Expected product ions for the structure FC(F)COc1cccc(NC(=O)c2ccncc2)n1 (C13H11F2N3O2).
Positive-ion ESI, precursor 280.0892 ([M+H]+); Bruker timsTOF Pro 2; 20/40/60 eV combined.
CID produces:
large (> 30 %) at m/z 280.0899.
medium (5–30 %) at m/z 79.0423, 80.0501, 186.0671, 187.0745, 201.0482, 215.0697, 252.0952.
small (≤ 5 %) at m/z 91.0294, 119.0246, 158.0722.
